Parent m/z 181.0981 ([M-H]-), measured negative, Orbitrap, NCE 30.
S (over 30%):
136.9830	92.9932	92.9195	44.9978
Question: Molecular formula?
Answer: C9H14N2O2
Question: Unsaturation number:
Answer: 4
Question: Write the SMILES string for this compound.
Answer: Cc1cnn(C(C(=O)O)C(C)C)c1
